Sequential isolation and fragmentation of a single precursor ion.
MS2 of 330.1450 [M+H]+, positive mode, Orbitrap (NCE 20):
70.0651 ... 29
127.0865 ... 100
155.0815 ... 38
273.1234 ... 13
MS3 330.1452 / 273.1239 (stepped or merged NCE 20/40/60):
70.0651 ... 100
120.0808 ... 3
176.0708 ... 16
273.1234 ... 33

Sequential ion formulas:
C17H20N3O4+, minus C2H3NO gives C15H17N2O3+
Question: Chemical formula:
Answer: C17H19N3O4
Question: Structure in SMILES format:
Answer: Cc1cc(=O)oc2cc(NC(=O)C3CCCN3C(=O)CN)ccc12
